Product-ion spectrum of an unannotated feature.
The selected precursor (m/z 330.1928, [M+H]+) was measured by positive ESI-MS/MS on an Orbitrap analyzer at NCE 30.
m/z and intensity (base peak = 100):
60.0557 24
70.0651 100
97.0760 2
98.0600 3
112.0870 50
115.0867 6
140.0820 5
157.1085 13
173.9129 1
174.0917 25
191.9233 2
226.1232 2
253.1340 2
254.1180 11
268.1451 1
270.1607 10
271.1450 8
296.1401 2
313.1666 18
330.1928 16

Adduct [M+H]+ -> M = 330.1928 - 1.0073 = 329.1855 Da
Candidate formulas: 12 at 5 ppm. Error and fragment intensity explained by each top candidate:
C9H25ClFN9O +0.2 ppm, 64%
C17H23N5O2 +1.1 ppm, 98%
C14H24FN5O3 -2.4 ppm, 79%
C15H28N3O3P -4.0 ppm, 74%
C16H28ClN3O2 -4.5 ppm, 66%
C17H23N5O2 is favoured by the fragmentation data (+1.1 ppm; RDBE 9).
Candidate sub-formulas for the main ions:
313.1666 C17H21N4O2+, loss of ammonia (H3N)
271.1450 C16H19N2O2+, loss of CH5N3
270.1607 C16H20N3O+, loss of CH4N2O
254.1180 C16H16NO2+, loss of CH8N4
174.0917 C11H12NO+, loss of C6H12N4O
157.1085 C6H13N4O+, loss of C11H11NO
112.0870 C5H10N3+, loss of C12H14N2O2
70.0651 C4H8N+, loss of C13H16N4O2
60.0557 CH6N3+, loss of C16H18N2O2
Cleavage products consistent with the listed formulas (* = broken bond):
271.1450 *CCCC(N)C(=O)Nc1cc(OC)c2ccccc2c1
254.1180 *CCCC(*)C(=O)Nc1cc(OC)c2ccccc2c1
174.0917 *Nc1cc(OC)c2ccccc2c1
157.1085 *C(=O)C(N)CCCN=C(N)N
Answer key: H-Arg-4MbetaNA (C17H23N5O2); SMILES COc1cc(NC(=O)C(N)CCCN=C(N)N)cc2ccccc12
